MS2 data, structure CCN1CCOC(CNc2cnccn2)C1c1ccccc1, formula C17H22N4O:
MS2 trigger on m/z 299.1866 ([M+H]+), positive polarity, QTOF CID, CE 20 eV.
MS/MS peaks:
```
204.136; 100
192.138; 93 "C12H18NO+"
299.188; 71 "C17H23N4O+"
141.056; 6 "C10H7N+"
```
